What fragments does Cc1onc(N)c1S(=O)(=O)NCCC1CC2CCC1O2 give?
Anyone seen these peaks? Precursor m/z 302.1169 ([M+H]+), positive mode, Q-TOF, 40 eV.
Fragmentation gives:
mz_values = np.array([161.0013, 79.0541, 91.0553, 95.0864, 93.0660, 173.0028, 178.0284, 190.0270, 77.0389, 99.0555, 117.0710, 107.0879])
intensity_values = np.array([1000, 164, 142, 125, 107, 107, 106, 95, 94, 75, 65, 63])
ann = ["C4H5N2O3S+", "C6H7+", "C7H7+", "C7H11+", "", "C5H5N2O3S+", "C4H8N3O3S+", "C5H8N3O3S+", "C6H5+", "C4H7N2O+", "", ""]
Collision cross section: 193.6
